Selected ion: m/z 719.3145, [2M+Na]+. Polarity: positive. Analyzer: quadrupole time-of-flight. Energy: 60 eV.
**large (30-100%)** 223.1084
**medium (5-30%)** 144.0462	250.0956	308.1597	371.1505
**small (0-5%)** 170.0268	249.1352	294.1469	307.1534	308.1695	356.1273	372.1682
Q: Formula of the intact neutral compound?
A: C17H24N4O2S
Q: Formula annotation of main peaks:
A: 250.0956 C13H13N3NaO+; 144.0462 C4H11NNaOS+
Q: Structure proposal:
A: Cc1cc(C)cc(-n2nc(NC(=O)NC(C)CS(C)=O)cc2C)c1
